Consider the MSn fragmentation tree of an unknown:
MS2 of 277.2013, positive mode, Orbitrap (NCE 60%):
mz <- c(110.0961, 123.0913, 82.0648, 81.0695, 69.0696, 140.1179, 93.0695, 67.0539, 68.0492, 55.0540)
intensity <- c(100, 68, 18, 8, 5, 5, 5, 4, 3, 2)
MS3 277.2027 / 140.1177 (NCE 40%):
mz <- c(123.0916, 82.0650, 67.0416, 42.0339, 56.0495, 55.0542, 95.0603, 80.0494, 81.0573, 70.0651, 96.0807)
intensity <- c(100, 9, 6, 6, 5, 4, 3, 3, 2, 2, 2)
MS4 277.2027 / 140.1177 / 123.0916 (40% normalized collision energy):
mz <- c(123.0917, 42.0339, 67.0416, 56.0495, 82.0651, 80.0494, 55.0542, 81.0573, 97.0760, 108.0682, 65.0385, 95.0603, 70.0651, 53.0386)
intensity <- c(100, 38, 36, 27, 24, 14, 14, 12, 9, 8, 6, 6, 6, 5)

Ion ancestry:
C15H25N4O+, minus C8H11NO gives C7H14N3+, minus H3N gives C7H11N2+
Question: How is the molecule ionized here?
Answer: [M+H]+
Question: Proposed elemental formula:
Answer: C15H24N4O
Question: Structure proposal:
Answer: Cc1cc(CCNC(=O)C23CCCC2NCC3)nn1C
